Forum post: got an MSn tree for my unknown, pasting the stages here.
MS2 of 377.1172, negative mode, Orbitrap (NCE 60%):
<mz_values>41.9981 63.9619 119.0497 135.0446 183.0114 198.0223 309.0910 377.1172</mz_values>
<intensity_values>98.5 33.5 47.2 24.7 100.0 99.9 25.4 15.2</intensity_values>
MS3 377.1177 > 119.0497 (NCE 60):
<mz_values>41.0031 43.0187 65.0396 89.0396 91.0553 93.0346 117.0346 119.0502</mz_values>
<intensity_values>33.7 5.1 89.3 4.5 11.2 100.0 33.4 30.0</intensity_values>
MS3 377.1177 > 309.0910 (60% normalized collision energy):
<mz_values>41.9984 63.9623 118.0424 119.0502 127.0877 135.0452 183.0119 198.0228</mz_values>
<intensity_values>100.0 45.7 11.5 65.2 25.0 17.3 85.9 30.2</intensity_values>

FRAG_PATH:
C18H21N2O5S- -(C10H14N2O4S)-> C8H7O-
C18H21N2O5S- -(C4H4O)-> C14H17N2O4S-
Q: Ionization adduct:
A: [M-H]-
Q: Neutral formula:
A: C18H22N2O5S
Q: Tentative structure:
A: O=C(NS(=O)(=O)c1ccc2c(c1)CCO2)C1CCN(C(=O)C2CC2)CC1
